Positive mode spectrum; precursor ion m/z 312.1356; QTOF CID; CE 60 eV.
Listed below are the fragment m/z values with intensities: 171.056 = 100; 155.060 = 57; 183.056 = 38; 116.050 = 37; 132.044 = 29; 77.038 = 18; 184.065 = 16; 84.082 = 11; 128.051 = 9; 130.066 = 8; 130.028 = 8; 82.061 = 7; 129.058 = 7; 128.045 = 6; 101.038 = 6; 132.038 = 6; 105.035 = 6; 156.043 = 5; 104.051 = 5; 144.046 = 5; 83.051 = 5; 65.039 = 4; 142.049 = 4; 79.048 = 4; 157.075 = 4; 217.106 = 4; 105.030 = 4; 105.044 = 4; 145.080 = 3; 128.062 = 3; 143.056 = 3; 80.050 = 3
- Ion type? [M+H]+
- So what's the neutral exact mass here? 311.1270
- Precursor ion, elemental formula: C17H18N3O3+
- Assign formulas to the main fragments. 183.056 C11H7N2O+, 171.056 C10H7N2O+, 155.060 C10H7N2+, 116.050 C8H6N+, 77.038 C6H5+
- Assign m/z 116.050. C8H6N+
- The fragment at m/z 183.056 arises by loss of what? C6H11NO2
- List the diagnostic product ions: 77.038 = phenyl
- Predicted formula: C17H17N3O3
- What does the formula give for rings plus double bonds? 11
- Which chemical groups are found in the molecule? amide, nitrile, benzene ring, pyridine
- Structure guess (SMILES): N#Cc1cn(CC(=O)NCC2CCCO2)c2ccccc2c1=O
